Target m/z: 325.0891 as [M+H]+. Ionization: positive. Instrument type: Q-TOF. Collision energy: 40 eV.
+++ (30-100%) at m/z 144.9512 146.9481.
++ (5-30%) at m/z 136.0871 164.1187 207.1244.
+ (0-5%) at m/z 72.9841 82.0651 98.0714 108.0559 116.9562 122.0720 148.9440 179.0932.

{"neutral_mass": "324.0812", "formula": "C14H17ClN4OS", "smiles": "CCn1cnnc1C1CCN(C(=O)c2ccc(Cl)s2)CC1"}
